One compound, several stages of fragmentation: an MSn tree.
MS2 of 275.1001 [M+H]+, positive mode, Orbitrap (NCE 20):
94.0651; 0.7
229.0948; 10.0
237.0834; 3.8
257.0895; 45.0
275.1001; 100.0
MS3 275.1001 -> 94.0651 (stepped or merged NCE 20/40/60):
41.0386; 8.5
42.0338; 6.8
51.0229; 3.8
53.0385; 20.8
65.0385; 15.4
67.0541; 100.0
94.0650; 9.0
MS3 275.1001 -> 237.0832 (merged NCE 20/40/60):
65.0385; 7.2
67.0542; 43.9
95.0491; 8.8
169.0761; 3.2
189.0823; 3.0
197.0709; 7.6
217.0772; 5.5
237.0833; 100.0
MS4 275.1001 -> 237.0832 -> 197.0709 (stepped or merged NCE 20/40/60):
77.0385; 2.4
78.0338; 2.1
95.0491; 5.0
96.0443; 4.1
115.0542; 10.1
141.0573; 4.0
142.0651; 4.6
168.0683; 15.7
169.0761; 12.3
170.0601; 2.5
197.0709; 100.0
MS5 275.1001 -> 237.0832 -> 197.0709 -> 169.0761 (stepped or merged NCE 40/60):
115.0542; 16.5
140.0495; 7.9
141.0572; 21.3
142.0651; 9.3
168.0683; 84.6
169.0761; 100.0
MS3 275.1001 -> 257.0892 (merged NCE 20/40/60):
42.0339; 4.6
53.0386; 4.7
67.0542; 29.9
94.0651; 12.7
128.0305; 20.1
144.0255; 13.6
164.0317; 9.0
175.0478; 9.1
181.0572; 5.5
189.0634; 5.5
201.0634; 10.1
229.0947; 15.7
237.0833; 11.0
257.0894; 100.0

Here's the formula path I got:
C12H14F3N2O2+ -(C6H6F3NO2)-> C6H8N+
C12H14F3N2O2+ -(FH3O)-> C12H11F2N2O+ -(F2H2)-> C12H9N2O+ -(CO)-> C11H9N2+
C12H14F3N2O2+ -(H2O)-> C12H12F3N2O+
{"formula": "C12H13F3N2O2", "smiles": "O=C(O)C1CCCN(c2ncccc2C(F)(F)F)C1"}
